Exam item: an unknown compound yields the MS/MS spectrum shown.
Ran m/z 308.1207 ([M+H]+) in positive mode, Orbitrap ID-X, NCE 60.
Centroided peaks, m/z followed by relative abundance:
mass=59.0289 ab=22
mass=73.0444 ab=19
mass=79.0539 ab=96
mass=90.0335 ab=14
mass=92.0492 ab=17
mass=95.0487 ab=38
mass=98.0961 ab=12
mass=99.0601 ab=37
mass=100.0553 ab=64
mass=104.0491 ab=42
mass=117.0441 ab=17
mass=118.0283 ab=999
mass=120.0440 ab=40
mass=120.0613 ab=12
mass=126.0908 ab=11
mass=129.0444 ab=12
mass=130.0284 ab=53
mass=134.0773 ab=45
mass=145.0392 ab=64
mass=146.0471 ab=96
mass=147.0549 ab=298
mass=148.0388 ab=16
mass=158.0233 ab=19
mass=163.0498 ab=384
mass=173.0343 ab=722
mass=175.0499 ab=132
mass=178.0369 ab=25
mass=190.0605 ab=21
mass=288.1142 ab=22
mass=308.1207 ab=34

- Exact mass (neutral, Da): 307.1132
- Parent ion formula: C15H16F2N3O2+
- Main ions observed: 175.0499 C9H7N2O2+, 173.0343 C9H5N2O2+, 147.0549 C8H7N2O+, 146.0471 C8H6N2O+, 145.0392 C8H5N2O+, 130.0284 C8H4NO+, 100.0553 C5H7FN+, 79.0539 C6H7+
- m/z 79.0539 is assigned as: C6H7+
- To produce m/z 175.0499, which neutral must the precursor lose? C6H9F2N
- Formula: C15H15F2N3O2
- What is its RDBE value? 9
- What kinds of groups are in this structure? amide, benzene ring, piperidine, pyrimidine
- Structural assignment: O=C(c1ccc2c(=O)[nH]cnc2c1)N1CCC(C(F)F)CC1
